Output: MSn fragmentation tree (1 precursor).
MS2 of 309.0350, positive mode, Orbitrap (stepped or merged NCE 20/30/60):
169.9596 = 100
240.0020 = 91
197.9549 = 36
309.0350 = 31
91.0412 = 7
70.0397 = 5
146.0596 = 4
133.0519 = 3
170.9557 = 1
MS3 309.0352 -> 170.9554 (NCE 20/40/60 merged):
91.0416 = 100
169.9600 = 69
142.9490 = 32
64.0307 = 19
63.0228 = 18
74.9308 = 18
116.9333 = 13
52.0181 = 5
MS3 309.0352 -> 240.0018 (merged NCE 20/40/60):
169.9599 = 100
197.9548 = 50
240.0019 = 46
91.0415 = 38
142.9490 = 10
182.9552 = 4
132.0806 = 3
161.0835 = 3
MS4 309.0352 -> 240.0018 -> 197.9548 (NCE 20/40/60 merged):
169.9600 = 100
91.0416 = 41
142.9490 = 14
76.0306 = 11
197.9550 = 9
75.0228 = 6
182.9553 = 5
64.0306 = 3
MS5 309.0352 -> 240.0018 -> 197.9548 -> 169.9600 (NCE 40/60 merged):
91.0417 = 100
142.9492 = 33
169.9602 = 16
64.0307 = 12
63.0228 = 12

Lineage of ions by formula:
C12H14BrN4O+ -(C2H3N3)-> C10H11BrNO+ -(C3H6)-> C7H5BrNO+ -(CO)-> C6H5BrN+
adduct	[M+H]+
formula	C12H13BrN4O
smiles	CC(Cn1cncn1)C(=O)Nc1ccc(Br)cc1
